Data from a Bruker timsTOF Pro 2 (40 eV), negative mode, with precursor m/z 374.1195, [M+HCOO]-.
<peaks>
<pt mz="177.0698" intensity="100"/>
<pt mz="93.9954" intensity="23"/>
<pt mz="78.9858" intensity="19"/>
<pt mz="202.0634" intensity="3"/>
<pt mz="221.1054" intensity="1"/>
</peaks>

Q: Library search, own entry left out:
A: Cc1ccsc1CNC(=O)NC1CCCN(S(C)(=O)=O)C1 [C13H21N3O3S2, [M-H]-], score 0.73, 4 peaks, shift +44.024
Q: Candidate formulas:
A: C14H17F6NO (-0.4 ppm), C14H20FN3O3S (+1.1 ppm), C10H19F3N5O2P (-4.7 ppm); 52 CHNOPSFCl formulas within 10 ppm
Q: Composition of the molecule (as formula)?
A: C14H20FN3O3S
Q: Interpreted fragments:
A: 177.0698 C6H13N2O2S-, 78.9858 CH3O2S-
Q: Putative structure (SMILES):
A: c1cccc(F)c1CNC(=O)NC1CCN(S(C)(=O)=O)CC1
